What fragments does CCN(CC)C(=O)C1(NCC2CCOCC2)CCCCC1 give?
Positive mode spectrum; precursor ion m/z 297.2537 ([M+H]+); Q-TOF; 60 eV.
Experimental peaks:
81.0700	100
99.0809	95
98.0968	88
196.1704	58
69.0702	50
79.0545	44
97.0652	19
110.0970	16
Collision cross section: 175.6
